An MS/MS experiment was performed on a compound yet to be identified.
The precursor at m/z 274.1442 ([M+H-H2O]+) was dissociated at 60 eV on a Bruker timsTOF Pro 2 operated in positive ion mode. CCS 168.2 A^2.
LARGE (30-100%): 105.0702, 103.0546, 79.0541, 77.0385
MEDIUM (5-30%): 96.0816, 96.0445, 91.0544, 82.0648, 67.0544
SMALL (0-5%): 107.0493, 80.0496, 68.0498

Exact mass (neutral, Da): 291.1471. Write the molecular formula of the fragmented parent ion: C16H20NO3+. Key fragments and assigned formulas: 105.0702 C8H9+, 103.0546 C8H7+, 96.0816 C6H10N+, 96.0445 C5H6NO+, 91.0544 C7H7+, 82.0648 C5H8N+, 79.0541 C6H7+, 77.0385 C6H5+. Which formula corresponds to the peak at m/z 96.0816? C6H10N+. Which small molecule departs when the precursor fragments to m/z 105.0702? C8H11NO3. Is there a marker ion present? 77.0385 = phenyl. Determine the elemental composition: C16H21NO4. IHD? 7. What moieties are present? carboxylic acid; amide; benzene ring. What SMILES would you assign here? Cc1ccc(C)c(OCC(=O)NCC2(C(=O)O)CCC2)c1.
